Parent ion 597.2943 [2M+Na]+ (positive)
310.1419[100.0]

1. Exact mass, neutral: 287.1521
2. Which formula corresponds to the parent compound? C17H21NO3
3. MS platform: Bruker timsTOF Pro 2
4. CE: 40 eV
5. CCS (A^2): 254.0
